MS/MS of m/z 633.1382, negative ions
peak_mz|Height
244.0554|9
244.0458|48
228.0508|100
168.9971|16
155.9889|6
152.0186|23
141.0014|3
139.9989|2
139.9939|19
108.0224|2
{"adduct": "[2M-H]-", "neutral_mass": "317.0733", "formula": "C13H16FNO5S", "fragments": "155.9889 C6H4O3S-; 152.0186 C4H7FNO2S-; 139.9939 C6H4O2S-", "smiles": "CCOc1ccc(S(=O)(=O)N2CCC(F)C2)cc1C(=O)O", "instrument": "Bruker timsTOF Pro 2", "collision_energy": "60 eV", "ccs": "223.5"}
